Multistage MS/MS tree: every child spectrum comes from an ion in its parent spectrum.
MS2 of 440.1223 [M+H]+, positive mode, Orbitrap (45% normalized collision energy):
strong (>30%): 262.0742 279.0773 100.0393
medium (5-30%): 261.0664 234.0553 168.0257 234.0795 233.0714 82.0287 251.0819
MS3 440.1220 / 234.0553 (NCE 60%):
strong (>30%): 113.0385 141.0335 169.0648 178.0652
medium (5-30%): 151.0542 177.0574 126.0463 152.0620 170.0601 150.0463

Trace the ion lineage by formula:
C23H17F3N3O3+, minus C8H9F3N2O gives C15H8NO2+
MolecularFormula:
C23H16F3N3O3
Enter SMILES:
O=C(Nc1cccc(C(F)(F)F)c1)c1cccc2cc(Oc3cc(CO)ncn3)ccc12
